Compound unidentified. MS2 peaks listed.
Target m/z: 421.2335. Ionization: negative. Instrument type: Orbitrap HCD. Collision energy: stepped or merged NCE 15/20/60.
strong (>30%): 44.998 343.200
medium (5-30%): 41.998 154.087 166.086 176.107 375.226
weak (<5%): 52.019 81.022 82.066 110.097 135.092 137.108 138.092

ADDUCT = [M+HCOO]-
FORMULA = C21H32N2O4
SMILES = COC(=O)C(CC(C)C)NC(=O)CCNC(=O)c1ccc(C(C)(C)C)cc1
